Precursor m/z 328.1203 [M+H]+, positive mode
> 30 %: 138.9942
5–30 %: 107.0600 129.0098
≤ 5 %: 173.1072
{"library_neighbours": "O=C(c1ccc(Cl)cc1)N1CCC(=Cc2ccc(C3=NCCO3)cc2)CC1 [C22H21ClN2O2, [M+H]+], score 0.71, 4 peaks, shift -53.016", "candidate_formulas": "C17H18N3O2P (-2.0 ppm), C18H18ClN3O (-2.5 ppm), C19H13N5O (+3.1 ppm), C15H21NO5S (-3.1 ppm), C11H23ClN3O4P (+4.7 ppm); 24 CHNOPSFCl formulas within 5 ppm", "formula": "C18H18ClN3O", "fragments": "138.9942 C7H4ClO+; 107.0600 C6H7N2+", "groups": "amide, benzene ring, pyridine, pyrrolidine, aryl chloride", "smiles": "O=C(c1cccc(Cl)c1)N1CCC2CN(c3ccccn3)CC21", "instrument": "Orbitrap ID-X", "collision_energy": "60% (normalized)"}
